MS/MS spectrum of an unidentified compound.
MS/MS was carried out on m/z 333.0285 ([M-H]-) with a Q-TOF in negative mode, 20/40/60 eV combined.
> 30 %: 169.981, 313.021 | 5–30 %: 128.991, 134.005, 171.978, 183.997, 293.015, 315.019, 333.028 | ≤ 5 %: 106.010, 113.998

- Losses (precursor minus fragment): FH (hydrogen fluoride) to 313.021
- Composition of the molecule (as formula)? C13H13ClF2N2O2S
- Structure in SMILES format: CN(C(=O)C(=O)Nc1c(F)cc(Cl)cc1F)C1CCSC1
